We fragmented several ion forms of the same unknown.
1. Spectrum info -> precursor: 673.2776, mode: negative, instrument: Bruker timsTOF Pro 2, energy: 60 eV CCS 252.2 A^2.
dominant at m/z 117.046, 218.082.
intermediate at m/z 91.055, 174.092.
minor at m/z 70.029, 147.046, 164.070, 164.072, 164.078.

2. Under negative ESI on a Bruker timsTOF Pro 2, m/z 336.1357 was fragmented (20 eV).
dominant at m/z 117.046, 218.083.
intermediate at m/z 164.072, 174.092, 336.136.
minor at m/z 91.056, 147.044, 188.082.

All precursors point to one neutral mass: 337.1424 from 673.2776 as [2M-H]-; 337.1430 from 336.1357 as [M-H]-.
Formula: C19H19N3O3
Fragments: from the [2M-H]- precursor, 218.082 C12H12NO3-; 174.092 C11H12NO-; 147.046 C9H7O2-; 117.046 C7H5N2-; 91.055 C7H7-
Smiles: O=C(O)C(Cc1ccccc1)NC(=O)CCn1cnc2ccccc21
